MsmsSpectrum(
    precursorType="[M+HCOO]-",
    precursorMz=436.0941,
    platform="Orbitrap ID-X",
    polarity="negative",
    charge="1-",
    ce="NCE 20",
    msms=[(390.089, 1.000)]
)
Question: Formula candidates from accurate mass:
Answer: C19H16F3N3OS (-1.8 ppm), C13H24ClF2N3O2S2 (-1.9 ppm), C18H19Cl2N5O (-2.0 ppm), C11H24Cl2N5O4P (+4.1 ppm), C17H10FN9O2 (+4.5 ppm); 81 CHNOPSFCl formulas within 5 ppm
Question: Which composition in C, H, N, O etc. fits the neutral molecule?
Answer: C18H19Cl2N5O
Question: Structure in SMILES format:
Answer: CCn1cnnc1C1CCN(C(=O)c2cc3c(Cl)c(Cl)ccc3[nH]2)CC1
Question: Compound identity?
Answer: 4,5-dichloro-2-[4-(4-ethyl-4H-1,2,4-triazol-3-yl)piperidine-1-carbonyl]-1H-indole
